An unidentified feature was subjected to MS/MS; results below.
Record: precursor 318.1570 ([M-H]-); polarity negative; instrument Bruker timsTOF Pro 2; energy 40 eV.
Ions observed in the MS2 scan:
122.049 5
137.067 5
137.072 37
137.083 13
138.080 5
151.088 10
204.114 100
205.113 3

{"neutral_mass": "319.1644", "precursor_ion": "C15H20N5O3-", "formula": "C15H21N5O3", "rdbe": "8", "smiles": "c1cnn(CCC)c1C(=O)NC1(c2nc(C)no2)CCOCC1"}
